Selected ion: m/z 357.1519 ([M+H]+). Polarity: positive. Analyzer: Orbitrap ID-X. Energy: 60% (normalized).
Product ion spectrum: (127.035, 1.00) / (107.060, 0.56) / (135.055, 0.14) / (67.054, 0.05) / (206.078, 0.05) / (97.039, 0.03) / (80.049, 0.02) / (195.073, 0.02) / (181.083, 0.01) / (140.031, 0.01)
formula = C19H18F2N4O
smiles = c1(C2(c3noc(CCc4cnccn4)n3)CCCC2)ccc(F)cc1F
